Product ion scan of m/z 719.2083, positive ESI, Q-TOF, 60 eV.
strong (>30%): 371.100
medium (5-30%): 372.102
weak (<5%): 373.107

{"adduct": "[2M+Na]+", "formula": "C15H16F4N2O3"}
